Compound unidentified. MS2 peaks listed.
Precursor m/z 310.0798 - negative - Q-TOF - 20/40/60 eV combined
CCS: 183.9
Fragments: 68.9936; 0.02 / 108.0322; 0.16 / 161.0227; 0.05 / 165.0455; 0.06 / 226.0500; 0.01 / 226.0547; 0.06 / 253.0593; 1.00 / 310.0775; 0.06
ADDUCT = [M-H]-
NEUTRAL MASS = 311.0882
PRECURSOR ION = C14H11F3N3O2-
FRAGMENTS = 253.0593 C12H8F3N2O-; 165.0455 C11H5N2-; 161.0227 C7H4F3O-; 108.0322 C5H4N2O-
FORMULA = C14H12F3N3O2
RDBE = 9
GROUPS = urea; benzene ring; pyridine; trifluoromethyl
NAME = 3-methyl-1-{6-[4-(trifluoromethyl)phenoxy]pyridin-3-yl}urea
SMILES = CNC(=O)Nc1ccc(Oc2ccc(C(F)(F)F)cc2)nc1
